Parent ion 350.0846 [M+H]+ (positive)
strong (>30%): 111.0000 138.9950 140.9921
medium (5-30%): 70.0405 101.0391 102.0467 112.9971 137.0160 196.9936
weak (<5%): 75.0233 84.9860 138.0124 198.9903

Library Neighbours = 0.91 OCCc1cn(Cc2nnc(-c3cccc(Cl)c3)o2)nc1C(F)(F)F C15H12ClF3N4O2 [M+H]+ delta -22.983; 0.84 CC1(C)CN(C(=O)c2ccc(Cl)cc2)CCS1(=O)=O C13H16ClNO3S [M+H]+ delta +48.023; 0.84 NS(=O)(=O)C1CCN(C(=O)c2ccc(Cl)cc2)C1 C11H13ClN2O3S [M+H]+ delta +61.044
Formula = C15H16ClN5OS
Fragments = 196.9936 C8H6ClN2S+; 111.0000 C6H4Cl+; 70.0405 C2H4N3+
Groups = thioether, benzene ring, aryl chloride
Smiles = CC(C)(C)n1cnnc1SCc1nnc(-c2cccc(Cl)c2)o1
Instrument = Bruker timsTOF Pro 2
Collision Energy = 60 eV
Ccs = 185.8
